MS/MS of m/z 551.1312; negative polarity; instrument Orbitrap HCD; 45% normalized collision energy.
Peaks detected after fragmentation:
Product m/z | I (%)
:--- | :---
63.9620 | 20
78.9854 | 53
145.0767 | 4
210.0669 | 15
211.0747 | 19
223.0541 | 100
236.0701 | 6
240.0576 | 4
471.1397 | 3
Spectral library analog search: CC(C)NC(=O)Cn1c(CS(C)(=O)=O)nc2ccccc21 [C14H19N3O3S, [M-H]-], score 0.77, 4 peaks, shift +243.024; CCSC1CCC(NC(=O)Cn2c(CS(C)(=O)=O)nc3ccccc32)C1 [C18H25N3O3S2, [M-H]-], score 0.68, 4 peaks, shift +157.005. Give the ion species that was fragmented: [M-H]-. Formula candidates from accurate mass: C14H31ClFN10O4PS2 (+0.6 ppm), C26H22F2N6O4S (-1.2 ppm), C23H30ClFO12 (-4.5 ppm); 359 CHNOPSFCl formulas within 5 ppm. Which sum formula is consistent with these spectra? C26H22F2N6O4S. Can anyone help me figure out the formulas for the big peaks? 145.0767 C9H9N2-; 78.9854 CH3O2S-; 63.9620 O2S-. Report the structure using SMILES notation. Cc1cc2cc(C(=O)c3cnn(-c4cnc(Oc5c(F)cccc5F)cc4C)c3N)[nH]c2cc1NS(C)(=O)=O.
